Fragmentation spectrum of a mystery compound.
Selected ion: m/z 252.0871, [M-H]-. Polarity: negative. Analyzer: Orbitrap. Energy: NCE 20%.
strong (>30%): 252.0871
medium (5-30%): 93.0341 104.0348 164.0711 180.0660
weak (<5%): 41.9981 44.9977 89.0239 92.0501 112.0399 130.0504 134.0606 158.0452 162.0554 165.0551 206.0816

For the [M-H]- case the neutral comes to 252.0871 + 1.0073 = 253.0944 Da.
How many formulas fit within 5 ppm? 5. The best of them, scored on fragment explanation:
C7H16ClN5O3 +0.8 ppm, 45%
C10H17F2NO2S -1.7 ppm, 58%
C12H15NO5 -2.6 ppm, 100%
Discriminating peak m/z 104.0348: C12H15NO5 explains as C3H6NO3-; C10H17F2NO2S has no candidate.
Fragment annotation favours C12H15NO5, with a -2.6 ppm error and RDBE of 6.
My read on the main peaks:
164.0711 C9H10NO2-, loss of C3H4O3
104.0348 C3H6NO3-, loss of C9H8O2
93.0341 C6H5O-, loss of C6H9NO4
89.0239 C3H5O3-, loss of C9H9NO2
44.9977 CHO2-, loss of C11H13NO3
Interpreted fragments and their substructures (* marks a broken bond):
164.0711 *NC(=O)C(C)Oc1ccccc1
104.0348 *NCC(O)C(=O)O
93.0341 *Oc1ccccc1
89.0239 *CC(O)C(=O)O
The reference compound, C(O)(CNC(=O)C(C)Oc1ccccc1)C(=O)O, has the formula C12H15NO5.
